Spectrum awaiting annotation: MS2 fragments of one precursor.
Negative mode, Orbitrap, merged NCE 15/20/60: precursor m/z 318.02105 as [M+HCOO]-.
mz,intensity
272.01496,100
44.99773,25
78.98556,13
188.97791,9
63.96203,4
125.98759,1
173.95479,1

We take [M+HCOO]-, so the intact neutral weighs 318.02105 - 44.9982 = 273.0228 Da.
Taking C11H12ClNO3S from the 22 candidates at 5 ppm (+0.8 ppm error, RDBE 6).
Explaining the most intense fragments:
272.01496 C11H11ClNO3S-, loss of formic acid from the adduct (CH2O2)
188.97791 C7H6ClO2S-, loss of C5H7NO3
78.98556 CH3O2S-, loss of C11H10ClNO3
63.96203 O2S-, loss of C12H13ClNO3
Pieces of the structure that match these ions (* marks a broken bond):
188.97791 *c1ccc(Cl)c(S(C)(=O)=O)c1
78.98556 *S(C)(=O)=O
The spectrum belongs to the C11H12ClNO3S compound c1cc(C(=O)NC2CC2)cc(S(C)(=O)=O)c1Cl.
